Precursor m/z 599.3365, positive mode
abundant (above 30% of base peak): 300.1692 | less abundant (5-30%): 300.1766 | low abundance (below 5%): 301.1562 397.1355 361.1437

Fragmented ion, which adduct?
[2M+H]+
Empirical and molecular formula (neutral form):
C17H21N3O2
MS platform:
Bruker timsTOF Pro 2
Energy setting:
20 eV
Collision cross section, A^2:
240.5
